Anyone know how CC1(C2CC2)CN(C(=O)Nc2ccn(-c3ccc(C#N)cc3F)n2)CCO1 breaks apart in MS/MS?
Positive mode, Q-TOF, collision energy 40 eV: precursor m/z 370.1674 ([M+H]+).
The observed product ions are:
over 30% at m/z 142.123 [C8H16NO+],229.053 [C11H6FN4O+].
5 to 30% at m/z 79.055,81.071 [C6H9+],82.066 [C5H8N+],94.066,96.082 [C6H10N+],97.089 [C6H11N+],98.097 [C6H12N+],108.081 [C7H10N+],109.089,122.097,124.113 [C8H14N+],140.108 [C8H14NO+],203.073 [C10H8FN4+],227.073 [C12H8FN4+],272.095 [C13H11FN5O+].
up to 5% at m/z 70.066 [C4H8N+],101.084,283.136 [C16H16FN4+].
